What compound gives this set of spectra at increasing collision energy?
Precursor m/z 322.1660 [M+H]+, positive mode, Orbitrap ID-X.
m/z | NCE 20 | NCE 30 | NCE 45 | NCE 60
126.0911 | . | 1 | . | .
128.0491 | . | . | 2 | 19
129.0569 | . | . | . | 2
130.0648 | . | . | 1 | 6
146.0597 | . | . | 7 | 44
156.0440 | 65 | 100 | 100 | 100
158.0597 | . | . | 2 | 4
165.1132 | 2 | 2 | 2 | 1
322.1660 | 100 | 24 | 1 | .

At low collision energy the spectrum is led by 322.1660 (C18H20N5O+); at high energy, 156.0440 (C10H6NO+) takes over.
{"fragments": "156.0440 C10H6NO+, 128.0491 C9H6N+", "formula": "C18H19N5O", "smiles": "Cc1nc(C2CCN(C(=O)c3ccc4ncccc4c3)CC2)n[nH]1", "name": "6-[4-(5-METHYL-4H-1,2,4-TRIAZOL-3-YL)PIPERIDINE-1-CARBONYL]QUINOLINE"}
